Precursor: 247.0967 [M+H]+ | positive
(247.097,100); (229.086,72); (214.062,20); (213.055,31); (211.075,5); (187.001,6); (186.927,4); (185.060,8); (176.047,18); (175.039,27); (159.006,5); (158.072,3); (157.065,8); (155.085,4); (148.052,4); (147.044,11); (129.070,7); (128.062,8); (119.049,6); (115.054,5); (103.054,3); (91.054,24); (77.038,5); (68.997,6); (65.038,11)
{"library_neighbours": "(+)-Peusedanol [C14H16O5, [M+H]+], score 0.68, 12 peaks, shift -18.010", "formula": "C14H14O4", "class": "Pyranocoumarins", "smiles": "C1c2cc3ccc(=O)oc3cc2OC(C)(C)C1O", "name": "Decursinol, (-)-", "main_family": "Apiaceae", "instrument": "Orbitrap ID-X, MSn scans merged into one pseudo-MS2", "collision_energy": "stepped or merged NCE 20/40/45/60"}
